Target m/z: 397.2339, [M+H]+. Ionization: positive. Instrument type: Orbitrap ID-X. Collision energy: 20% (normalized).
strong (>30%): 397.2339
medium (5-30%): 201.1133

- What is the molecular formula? C21H28N6O2
- Molecular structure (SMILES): N1(C(C)=O)CCN(CC#CCOC2CCN(c3nccn4nccc34)CC2)CC1
